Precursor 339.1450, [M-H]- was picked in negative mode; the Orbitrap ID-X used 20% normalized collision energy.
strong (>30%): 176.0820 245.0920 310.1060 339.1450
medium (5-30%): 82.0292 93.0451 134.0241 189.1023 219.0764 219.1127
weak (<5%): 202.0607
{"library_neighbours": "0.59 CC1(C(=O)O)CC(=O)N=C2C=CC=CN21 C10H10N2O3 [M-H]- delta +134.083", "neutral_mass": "340.1535", "formula": "C18H20N4O3", "precursor_ion": "C18H19N4O3-", "fragments": "310.1060 C16H14N4O3-; 245.0920 C13H13N2O3-; 219.1127 C12H15N2O2-; 219.0764 C11H11N2O3-; 176.0820 C9H10N3O-; 134.0241 C7H4NO2-; 93.0451 C5H5N2-; 82.0292 C4H4NO-", "groups": "lactam, urea, benzene ring, pyridine, piperazine", "smiles": "CCOc1ccc(NC(=O)N2CCN(c3cccnc3)C(=O)C2)cc1"}
